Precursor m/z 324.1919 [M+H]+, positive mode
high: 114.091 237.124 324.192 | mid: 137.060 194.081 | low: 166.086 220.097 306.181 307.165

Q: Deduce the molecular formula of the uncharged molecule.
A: C16H25N3O4
Q: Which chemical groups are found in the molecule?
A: amide, methoxy, secondary amine, tertiary amine, benzene ring, morpholine
Q: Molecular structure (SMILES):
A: COc1cccc(CNCCN2CCOCC2)c1OCC(N)=O
Q: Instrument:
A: Orbitrap ID-X
Q: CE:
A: NCE 20%
